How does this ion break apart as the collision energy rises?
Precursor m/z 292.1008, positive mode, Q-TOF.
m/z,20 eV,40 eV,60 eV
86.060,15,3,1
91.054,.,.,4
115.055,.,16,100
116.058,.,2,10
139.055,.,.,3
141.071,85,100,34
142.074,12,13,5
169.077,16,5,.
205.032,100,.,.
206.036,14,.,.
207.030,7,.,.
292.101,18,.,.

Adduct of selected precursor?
[M+H]+
Dominant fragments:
205.032 C11H9O2S+; 141.071 C11H9+; 86.060 C4H8NO+
Which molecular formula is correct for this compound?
C15H17NO3S
Molecular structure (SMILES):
Cc1ccc2cc(S(=O)(=O)N3CCOCC3)ccc2c1
